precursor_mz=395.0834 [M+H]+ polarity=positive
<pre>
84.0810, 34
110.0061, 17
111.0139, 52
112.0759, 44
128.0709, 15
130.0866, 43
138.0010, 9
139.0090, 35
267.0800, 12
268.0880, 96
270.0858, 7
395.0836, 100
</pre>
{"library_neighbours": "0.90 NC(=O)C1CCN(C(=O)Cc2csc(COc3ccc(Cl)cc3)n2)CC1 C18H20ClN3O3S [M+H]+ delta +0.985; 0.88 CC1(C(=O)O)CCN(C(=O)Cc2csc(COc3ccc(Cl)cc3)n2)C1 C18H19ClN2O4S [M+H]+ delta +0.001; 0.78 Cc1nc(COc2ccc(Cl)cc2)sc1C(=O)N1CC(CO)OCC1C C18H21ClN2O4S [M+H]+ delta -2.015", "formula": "C18H19ClN2O4S", "smiles": "O=C(O)C1CCCN(C(=O)Cc2csc(COc3ccc(Cl)cc3)n2)C1", "instrument": "Bruker timsTOF Pro 2", "collision_energy": "20/40/60 eV combined", "ccs": "191.4"}
